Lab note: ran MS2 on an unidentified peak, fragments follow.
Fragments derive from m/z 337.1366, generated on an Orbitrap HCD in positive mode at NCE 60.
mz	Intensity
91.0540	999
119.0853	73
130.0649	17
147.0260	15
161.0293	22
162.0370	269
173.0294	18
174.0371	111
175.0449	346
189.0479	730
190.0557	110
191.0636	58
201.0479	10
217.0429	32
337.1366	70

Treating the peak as [M+H]+ leaves a neutral of 337.1366 - 1.0073 = 336.1293 Da.
Tolerance 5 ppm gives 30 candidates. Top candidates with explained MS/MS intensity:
C12H16N8O4 -0.4 ppm, 100%
C20H20N2OS -0.9 ppm, 100%
C17H21FN2O2S -4.3 ppm, 100%
Fragment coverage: C20H20N2OS equals C12H16N8O4. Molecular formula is C20H20N2OS (-0.9 ppm, RDBE 12).
Product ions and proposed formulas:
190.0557 C10H10N2S+, loss of C10H11O
189.0479 C10H9N2S+, loss of C10H12O
175.0449 C10H9NS+, loss of C10H12NO
174.0371 C10H8NS+, loss of C10H13NO
162.0370 C9H8NS+, loss of C11H13NO
119.0853 C9H11+, loss of C11H10N2OS
91.0540 C7H7+, loss of C13H14N2OS; benzyl/tropylium
The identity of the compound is CCC(C(=O)NCc1ccnc(-c2cccs2)c1)c1ccccc1, formula C20H20N2OS.
